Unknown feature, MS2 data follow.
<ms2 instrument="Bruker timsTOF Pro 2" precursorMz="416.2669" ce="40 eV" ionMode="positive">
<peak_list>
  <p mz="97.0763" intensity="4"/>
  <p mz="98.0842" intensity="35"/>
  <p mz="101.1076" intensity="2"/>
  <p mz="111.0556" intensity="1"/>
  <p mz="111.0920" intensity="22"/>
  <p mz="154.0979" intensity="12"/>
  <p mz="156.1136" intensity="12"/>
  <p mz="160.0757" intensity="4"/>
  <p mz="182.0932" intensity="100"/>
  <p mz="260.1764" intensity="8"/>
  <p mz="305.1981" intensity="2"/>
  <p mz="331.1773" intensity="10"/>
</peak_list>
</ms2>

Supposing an [M+H]+ ion, M works out to 416.2669 - 1.0073 = 415.2596 Da.
46 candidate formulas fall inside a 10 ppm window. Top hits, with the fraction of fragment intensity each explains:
C19H34FN5O4 +0.3 ppm, 98%
C22H33N5O3 +3.1 ppm, 100%
C16H34N9O2P +5.6 ppm, 100%
C19H35ClFN7 -7.3 ppm, 99%
Coverage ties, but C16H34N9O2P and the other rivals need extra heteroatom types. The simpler C22H33N5O3 is right (+3.1 ppm; RDBE 9).
Annotated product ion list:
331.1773 C17H23N4O3+, loss of C5H11N
260.1764 C15H22N3O+, loss of C7H12N2O2
182.0932 C8H12N3O2+, loss of C14H22N2O
156.1136 C7H14N3O+, loss of C15H20N2O2
154.0979 C7H12N3O+, loss of C15H22N2O2
111.0920 C6H11N2+, loss of C16H23N3O3
98.0842 C5H10N2+, loss of C17H24N3O3
Portions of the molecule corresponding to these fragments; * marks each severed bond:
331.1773 *C(=O)NC(=O)CN1CCN(CC(=O)Nc2cccc(C)c2C)CC1
260.1764 *CN1CCN(CC(=O)Nc2cccc(C)c2C)CC1
111.0920 *CN1CCN(C*)CC1
Taken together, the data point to Cc1cccc(NC(=O)CN2CCN(CC(=O)NC(=O)NC3CCCC3)CC2)c1C (C22H33N5O3).
